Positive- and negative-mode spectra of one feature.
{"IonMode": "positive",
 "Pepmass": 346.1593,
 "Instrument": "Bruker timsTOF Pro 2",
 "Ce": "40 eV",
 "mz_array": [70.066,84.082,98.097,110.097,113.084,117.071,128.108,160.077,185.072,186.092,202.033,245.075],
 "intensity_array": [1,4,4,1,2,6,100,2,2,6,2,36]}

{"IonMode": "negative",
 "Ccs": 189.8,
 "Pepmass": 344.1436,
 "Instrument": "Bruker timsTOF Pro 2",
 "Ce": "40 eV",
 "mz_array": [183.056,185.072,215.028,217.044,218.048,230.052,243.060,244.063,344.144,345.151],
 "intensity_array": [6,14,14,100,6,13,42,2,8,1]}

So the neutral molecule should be 345.1520 from 346.1593 as [M+H]+, 345.1509 from 344.1436 as [M-H]-.
Q: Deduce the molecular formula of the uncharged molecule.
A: C18H23N3O2S
Q: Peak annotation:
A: from the [M+H]+ precursor, 245.075 C13H13N2OS+, 128.108 C7H14NO+, 98.097 C6H12N+, 84.082 C5H10N+
Q: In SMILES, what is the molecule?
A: Cc1c(-c2ccccc2)[nH]c(SCCN2CCOC(C)C2)nc1=O
